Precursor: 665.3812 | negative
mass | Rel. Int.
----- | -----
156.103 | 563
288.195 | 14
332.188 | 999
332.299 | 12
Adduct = [2M-H]-
Formula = C19H27NO4
Smiles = COc1cccc(C(C)CC(=O)N2CCCCC2CCC(=O)O)c1
Instrument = Bruker timsTOF Pro 2
Collision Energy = 20/40/60 eV combined
Ccs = 256.3
